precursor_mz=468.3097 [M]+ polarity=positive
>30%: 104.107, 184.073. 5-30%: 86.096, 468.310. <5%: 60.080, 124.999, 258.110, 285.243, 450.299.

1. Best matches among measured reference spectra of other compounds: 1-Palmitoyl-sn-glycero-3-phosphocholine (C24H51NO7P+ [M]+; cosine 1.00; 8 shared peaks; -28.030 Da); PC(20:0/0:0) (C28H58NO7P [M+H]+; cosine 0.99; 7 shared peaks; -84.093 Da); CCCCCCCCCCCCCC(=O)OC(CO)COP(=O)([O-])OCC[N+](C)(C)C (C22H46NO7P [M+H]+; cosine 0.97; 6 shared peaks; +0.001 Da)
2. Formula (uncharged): C22H47NO7P+
3. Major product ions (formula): 184.073 C5H15NO4P+, 104.107 C5H14NO+, 86.096 C5H12N+
4. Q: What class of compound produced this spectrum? Glycerophospholipids
5. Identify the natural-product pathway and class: Fatty acids / Glycerophospholipids
6. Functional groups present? ester, alcohol, quaternary ammonium, phosphate, long alkyl chain
7. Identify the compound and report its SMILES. CCCCCCCCCCCCCC(=O)OCC(O)COP(=O)(O)OCC[N+](C)(C)C
8. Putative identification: 1-Myristoyl-sn-glycero-3-phosphocholine
9. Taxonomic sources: Homo sapiens
10. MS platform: Orbitrap ID-X
11. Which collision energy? NCE 30%
